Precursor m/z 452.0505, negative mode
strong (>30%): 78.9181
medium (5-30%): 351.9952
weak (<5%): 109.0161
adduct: [M-H]-
formula: C23H20BrNO4
smiles: CC(C)C(C(=O)O)N1C(=O)C2C3c4ccccc4C(Br)(c4ccccc43)C2C1=O
instrument: Orbitrap ID-X
collision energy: 20% (normalized)
